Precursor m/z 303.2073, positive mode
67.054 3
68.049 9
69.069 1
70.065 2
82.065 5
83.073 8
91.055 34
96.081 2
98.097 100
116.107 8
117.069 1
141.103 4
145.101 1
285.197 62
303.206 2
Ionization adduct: [M+H]+. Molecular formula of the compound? C18H26N2O2. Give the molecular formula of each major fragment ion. 285.197 C18H25N2O+, 116.107 C6H14NO+, 98.097 C6H12N+, 91.055 C7H7+, 68.049 C4H6N+. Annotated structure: CN(CC(O)C1CC1)C(=O)NCC1(c2ccccc2)CCC1. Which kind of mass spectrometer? Bruker timsTOF Pro 2. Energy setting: stepped 20/40/60 eV. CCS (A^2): 173.4.
